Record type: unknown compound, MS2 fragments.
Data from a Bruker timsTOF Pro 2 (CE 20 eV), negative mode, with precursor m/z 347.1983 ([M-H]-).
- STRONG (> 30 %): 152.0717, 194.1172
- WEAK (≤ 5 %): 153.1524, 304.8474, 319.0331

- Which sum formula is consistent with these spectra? C19H28N2O4
- Which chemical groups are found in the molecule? amide; methoxy; benzene ring
- Structure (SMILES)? COc1cc(NC(=O)C2(CC(=O)NC(C)C)CCCC2)cc(OC)c1
- Assigned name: N-(3,5-dimethoxyphenyl)-1-{[(propan-2-yl)carbamoyl]methyl}cyclopentane-1-carboxamide
